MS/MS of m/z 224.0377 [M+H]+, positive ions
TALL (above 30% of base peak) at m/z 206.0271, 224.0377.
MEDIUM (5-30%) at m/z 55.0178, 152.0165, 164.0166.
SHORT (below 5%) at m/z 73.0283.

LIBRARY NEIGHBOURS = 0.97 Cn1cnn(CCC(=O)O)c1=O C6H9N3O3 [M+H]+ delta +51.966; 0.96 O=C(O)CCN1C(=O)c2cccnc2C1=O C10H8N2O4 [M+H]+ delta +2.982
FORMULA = C10H9NO3S
PRECURSOR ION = C10H10NO3S+
FRAGMENTS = 206.0271 C10H8NO2S+, 152.0165 C7H6NOS+, 55.0178 C3H3O+
NEUTRAL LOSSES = H2O (water) to 206.0271
SMILES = O=C(O)CCn1sc2ccccc2c1=O
INSTRUMENT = Orbitrap ID-X
COLLISION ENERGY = NCE 15
